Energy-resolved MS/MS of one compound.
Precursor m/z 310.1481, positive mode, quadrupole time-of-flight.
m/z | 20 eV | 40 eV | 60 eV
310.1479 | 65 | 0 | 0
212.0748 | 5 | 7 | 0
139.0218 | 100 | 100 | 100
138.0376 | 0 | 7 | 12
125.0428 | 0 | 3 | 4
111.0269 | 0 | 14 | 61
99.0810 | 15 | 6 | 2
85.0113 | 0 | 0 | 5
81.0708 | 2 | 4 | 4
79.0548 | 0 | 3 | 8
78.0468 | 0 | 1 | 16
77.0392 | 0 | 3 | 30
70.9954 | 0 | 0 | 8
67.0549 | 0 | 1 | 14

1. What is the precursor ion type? [M+H]+
2. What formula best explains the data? C16H23NO3S
3. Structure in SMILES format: O1CCC(CN(C(=O)c2cc(C)sc2C)C2COC2)CC1
